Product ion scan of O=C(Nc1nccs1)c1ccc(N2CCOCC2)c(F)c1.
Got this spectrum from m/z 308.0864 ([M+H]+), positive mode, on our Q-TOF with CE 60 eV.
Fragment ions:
109.0453 | 100 C7H6F+; 208.0776 | 94 C11H11FNO2+; 122.0409 | 68 C7H5FN+; 136.0561 | 52 C8H7FN+; 135.0487 | 38
124.0563 | 37 C7H7FN+; 116.0501 | 37; 123.0509 | 33
